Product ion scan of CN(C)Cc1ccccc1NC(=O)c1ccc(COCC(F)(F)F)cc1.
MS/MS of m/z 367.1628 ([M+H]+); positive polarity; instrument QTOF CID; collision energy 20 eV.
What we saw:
367.1632|1.000 [C19H22F3N2O2+] 322.1055|0.894 [C17H15F3NO2+] 222.0921|0.064 132.0449|0.078 [C8H6NO+] 106.0655|0.051 [C7H8N+]
